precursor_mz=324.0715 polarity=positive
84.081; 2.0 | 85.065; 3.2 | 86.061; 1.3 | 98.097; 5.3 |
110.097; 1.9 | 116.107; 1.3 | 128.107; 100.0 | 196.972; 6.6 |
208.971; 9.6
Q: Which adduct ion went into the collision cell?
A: [M+H]+
Q: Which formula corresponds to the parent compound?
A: C14H18BrN3O
Q: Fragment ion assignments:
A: 208.971 C8H6BrN2+, 196.972 C7H6BrN2+, 128.107 C7H14NO+
Q: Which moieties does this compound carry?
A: alcohol, tertiary amine, benzene ring, piperidine, imidazole, aryl bromide
Q: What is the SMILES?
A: c1(Br)ccc2[nH]c(CN3CCC(C)C(O)C3)nc2c1
Q: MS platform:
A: Bruker timsTOF Pro 2
Q: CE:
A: 40 eV
Q: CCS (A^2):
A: 168.7
